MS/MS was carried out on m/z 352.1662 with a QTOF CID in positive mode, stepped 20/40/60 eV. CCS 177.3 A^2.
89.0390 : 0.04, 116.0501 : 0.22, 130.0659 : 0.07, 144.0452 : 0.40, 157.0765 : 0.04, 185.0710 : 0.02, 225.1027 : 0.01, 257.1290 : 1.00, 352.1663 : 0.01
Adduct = [M+H]+
Neutral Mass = 351.1583
Candidate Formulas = C14H27Cl2N5O (-1.0 ppm), C20H21N3O3 (+1.8 ppm), C16H17N9O (+9.4 ppm); 53 CHNOPSFCl formulas within 10 ppm
Formula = C20H21N3O3
Groups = amide, methoxy, nitrile, benzene ring, pyridine, pyrrolidine
Smiles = COC1CC(COc2cccnc2)N(C(=O)c2cccc(CC#N)c2)C1
